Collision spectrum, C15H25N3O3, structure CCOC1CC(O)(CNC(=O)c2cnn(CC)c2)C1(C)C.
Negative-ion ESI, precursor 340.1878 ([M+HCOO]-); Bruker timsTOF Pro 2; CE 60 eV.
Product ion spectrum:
150.031 (100), 95.061 (48), 178.064 (36), 81.022 (35), 149.024 (27), 150.026 (19)
